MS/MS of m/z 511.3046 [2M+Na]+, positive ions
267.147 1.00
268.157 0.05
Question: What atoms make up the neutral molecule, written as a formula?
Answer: C15H20N2O
Question: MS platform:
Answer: Bruker timsTOF Pro 2
Question: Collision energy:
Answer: 20/40 eV combined
Question: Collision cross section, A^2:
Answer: 243.7
